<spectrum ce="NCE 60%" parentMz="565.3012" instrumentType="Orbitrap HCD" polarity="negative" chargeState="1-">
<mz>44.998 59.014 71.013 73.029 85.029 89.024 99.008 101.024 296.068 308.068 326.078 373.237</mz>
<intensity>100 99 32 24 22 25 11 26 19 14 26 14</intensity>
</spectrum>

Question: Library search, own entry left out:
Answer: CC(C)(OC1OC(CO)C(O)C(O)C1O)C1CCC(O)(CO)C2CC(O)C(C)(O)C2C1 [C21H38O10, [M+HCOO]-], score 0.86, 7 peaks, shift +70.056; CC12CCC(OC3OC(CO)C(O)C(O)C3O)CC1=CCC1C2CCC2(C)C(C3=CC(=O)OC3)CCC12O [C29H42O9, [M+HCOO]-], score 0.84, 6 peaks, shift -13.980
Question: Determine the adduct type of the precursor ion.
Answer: [M+HCOO]-
Question: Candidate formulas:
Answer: C21H39F3N10S (-0.4 ppm), C29H44O8 (-1.2 ppm), C27H50Cl2N2OS (+1.7 ppm), C24H41N8O3P (-1.8 ppm); 84 CHNOPSFCl formulas within 5 ppm
Question: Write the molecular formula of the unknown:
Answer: C29H44O8
Question: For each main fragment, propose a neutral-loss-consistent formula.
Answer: 373.237 C23H33O4-, 101.024 C4H5O3-, 89.024 C3H5O3-, 85.029 C4H5O2-, 73.029 C3H5O2-, 71.013 C3H3O2-, 59.014 C2H3O2-, 44.998 CHO2-
Question: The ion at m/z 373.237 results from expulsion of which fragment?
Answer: C7H12O6
Question: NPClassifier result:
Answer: Terpenoids / Steroids
Question: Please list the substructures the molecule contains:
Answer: lactone, alcohol, glycoside, steroid-type tetracycle
Question: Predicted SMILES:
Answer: CC1OC(OC2CCC3(C)C(CCC4C3CCC3(C)C(C5=CC(=O)OC5)CCC43O)C2)C(O)C(O)C1O
Question: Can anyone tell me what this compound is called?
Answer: Evomonoside
